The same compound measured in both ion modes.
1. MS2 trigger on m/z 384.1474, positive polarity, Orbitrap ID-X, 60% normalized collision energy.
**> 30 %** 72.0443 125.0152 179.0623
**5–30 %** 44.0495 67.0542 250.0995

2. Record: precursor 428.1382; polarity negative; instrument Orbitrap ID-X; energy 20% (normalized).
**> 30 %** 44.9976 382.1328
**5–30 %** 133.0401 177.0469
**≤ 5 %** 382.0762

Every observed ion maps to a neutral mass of 383.1401 from 384.1474 as [M+H]+, 383.1400 from 428.1382 as [M+HCOO]-.
1. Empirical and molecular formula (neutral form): C21H22ClN3O2
2. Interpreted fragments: from the [M+H]+ precursor, 250.0995 C14H17ClNO+, 179.0623 C11H12Cl+, 125.0152 C7H6Cl+, 72.0443 C3H6NO+, 67.0542 C5H7+
3. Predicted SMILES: n1(CCNC(=O)C2(c3ccc(Cl)cc3)CCCC2)cc(-c2ccco2)cn1
